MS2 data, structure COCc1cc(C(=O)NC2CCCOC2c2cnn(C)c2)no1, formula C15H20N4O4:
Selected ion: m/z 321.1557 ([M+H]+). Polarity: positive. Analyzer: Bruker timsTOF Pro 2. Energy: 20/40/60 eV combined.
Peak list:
(95.061,31) C5H7N2+; (109.077,6) C6H9N2+; (137.072,10) C7H9N2O+; (140.035,4) C6H6NO3+; (165.103,100) C9H13N2O+; (239.103,8) C11H15N2O4+; (321.156,3) C15H21N4O4+
CCS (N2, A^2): 178.6
